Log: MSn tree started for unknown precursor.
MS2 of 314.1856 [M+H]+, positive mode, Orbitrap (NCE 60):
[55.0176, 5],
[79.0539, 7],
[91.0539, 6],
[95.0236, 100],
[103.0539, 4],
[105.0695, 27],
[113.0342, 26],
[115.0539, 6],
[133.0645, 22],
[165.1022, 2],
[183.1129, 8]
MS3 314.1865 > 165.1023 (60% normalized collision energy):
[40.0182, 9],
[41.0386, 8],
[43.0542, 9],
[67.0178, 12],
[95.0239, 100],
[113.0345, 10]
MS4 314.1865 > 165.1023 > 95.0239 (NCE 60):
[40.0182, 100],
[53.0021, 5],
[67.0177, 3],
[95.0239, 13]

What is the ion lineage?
C18H24N3O2+ -(C9H11NO)-> C9H13N2O+ -(C5H10)-> C4H3N2O+
formula: C18H23N3O2
smiles: c1ccc2c(c1)CC(O)C2NC(=O)c1ccn(C(CC)CC)n1
name: N-[(1S,2R)-2-hydroxy-2,3-dihydro-1H-inden-1-yl]-1-(pentan-3-yl)-1H-pyrazole-3-carboxamide
